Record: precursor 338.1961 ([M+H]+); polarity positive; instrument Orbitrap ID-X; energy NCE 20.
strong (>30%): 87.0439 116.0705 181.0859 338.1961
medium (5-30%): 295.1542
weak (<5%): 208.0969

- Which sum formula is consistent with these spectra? C18H27NO5
- Assign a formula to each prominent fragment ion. 295.1542 C16H23O5+; 208.0969 C11H14NO3+; 181.0859 C10H13O3+; 116.0705 C5H10NO2+; 87.0439 C4H7O2+
- Suggested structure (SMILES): C1CNC(c2cc(OC)c(OC)c(OC)c2)C(C)(C)C12OCCO2
